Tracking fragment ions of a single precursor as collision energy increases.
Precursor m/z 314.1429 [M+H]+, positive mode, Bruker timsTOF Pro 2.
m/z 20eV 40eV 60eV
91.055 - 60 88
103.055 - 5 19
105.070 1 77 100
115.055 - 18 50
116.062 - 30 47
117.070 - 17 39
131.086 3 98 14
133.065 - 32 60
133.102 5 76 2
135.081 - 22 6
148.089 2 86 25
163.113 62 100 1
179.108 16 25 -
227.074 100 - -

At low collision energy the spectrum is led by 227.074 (C11H15O3S+); at high energy, 105.070 (C8H9+) takes over.
1. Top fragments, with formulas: 227.074 C11H15O3S+; 163.113 C11H15O+; 148.089 C10H12O+; 133.102 C10H13+; 131.086 C10H11+; 117.070 C9H9+; 105.070 C8H9+; 103.055 C8H7+
2. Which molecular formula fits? C15H23NO4S
3. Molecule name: 4-[4-methoxy-2-methyl-5-(propan-2-yl)benzenesulfonyl]morpholine
4. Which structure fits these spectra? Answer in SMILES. COc1cc(C)c(S(=O)(=O)N2CCOCC2)cc1C(C)C
